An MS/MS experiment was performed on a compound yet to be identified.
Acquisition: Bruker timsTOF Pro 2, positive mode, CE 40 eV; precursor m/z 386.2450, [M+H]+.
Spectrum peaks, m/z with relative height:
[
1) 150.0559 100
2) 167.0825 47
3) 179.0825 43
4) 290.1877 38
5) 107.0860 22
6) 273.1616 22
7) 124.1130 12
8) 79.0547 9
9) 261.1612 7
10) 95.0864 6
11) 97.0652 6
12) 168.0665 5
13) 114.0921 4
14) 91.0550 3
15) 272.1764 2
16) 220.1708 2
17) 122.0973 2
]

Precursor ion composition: C22H32N3O3+. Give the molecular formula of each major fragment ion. 290.1877 C16H24N3O2+; 273.1616 C16H21N2O2+; 179.0825 C9H11N2O2+; 167.0825 C8H11N2O2+; 150.0559 C8H8NO2+; 124.1130 C8H14N+; 107.0860 C8H11+; 79.0547 C6H7+. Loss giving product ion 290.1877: C6H8O. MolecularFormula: C22H31N3O3. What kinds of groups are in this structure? amide, pyrrolidine. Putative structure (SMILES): CC1CC(C(=O)NCC23CCCC2N(C(=O)c2coc(CC4CC4)n2)CC3)C1.
